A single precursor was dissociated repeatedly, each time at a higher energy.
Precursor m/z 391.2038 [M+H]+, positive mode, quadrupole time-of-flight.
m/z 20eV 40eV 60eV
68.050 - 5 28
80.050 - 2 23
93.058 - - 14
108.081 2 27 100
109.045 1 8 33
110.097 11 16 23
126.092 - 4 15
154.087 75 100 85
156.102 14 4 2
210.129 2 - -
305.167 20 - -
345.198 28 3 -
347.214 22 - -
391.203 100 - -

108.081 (C7H10N+) becomes the base peak at high energy, while 391.203 (C21H28FN2O4+) holds that role at low energy.
Question: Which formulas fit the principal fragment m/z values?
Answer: 347.214 C20H28FN2O2+; 345.198 C20H26FN2O2+; 305.167 C17H22FN2O2+; 156.102 C8H14NO2+; 154.087 C8H12NO2+; 126.092 C7H12NO+; 110.097 C7H12N+; 109.045 C7H6F+
Question: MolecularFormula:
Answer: C21H27FN2O4
Question: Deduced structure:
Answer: c1(COC2CCN(C(=O)C3CCC(C(=O)O)N3C3CC3)CC2)ccc(F)cc1
Question: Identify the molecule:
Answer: 1-cyclopropyl-5-{4-[(4-fluorophenyl)methoxy]piperidine-1-carbonyl}pyrrolidine-2-carboxylic acid
